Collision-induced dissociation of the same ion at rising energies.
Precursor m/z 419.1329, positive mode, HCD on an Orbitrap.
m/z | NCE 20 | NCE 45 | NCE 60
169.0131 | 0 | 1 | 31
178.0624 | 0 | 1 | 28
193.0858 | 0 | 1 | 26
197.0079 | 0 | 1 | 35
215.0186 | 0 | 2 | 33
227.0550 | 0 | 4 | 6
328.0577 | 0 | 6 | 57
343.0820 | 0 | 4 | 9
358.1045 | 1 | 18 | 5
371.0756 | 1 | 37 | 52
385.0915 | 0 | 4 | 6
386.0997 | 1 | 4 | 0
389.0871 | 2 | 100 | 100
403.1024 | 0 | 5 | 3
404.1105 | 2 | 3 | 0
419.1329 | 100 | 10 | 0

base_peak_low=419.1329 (C21H23O9+); base_peak_high=389.0871 (C19H17O9+)
ADDUCT: [M+H]+
FRAGMENTS: 389.0871 C19H17O9+, 371.0756 C19H15O8+, 358.1045 C19H18O7+, 193.0858 C11H13O3+, 178.0624 C10H10O3+
FORMULA: C21H22O9
CLASS: Flavonoids
SMILES: c1(=O)cc(-c2cc(OC)c(OC)c(OC)c2)oc2c(OC)c(OC)c(OC)c(O)c12
NAME: Gardenin A
